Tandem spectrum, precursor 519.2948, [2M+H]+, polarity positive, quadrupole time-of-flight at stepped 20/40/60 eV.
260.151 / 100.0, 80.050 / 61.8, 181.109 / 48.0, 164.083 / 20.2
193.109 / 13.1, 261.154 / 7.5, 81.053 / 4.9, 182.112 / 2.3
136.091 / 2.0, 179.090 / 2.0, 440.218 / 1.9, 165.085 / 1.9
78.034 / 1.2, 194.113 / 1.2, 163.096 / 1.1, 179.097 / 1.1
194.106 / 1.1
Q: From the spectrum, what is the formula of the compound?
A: C13H17N5O
Q: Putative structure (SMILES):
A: Cn1cc(N2CCC(NCc3cc[nH]c3)C2=O)cn1
